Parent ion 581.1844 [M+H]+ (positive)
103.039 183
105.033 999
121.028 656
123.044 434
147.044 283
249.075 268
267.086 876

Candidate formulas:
C21H41O12PS2 (-1.0 ppm), C20H35ClF2N4O9S (-1.7 ppm), C26H33ClN4O7S (+2.2 ppm), C27H32O14 (-3.6 ppm), C31H33ClN2O5S (-4.7 ppm); 377 CHNOPSFCl formulas within 5 ppm
What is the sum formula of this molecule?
C27H32O14
Major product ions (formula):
267.086 C13H15O6+; 121.028 C7H5O2+; 105.033 C7H5O+
Substructure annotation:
ester; phenol; alcohol; glycoside; benzene ring
Give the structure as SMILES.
O=C(OCC1OC(Oc2ccc(O)cc2COC(=O)C2(O)C(O)CCC(O)C2O)C(O)C(O)C1O)c1ccccc1
Instrument:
Orbitrap ID-X
Energy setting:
merged NCE 20/30/60
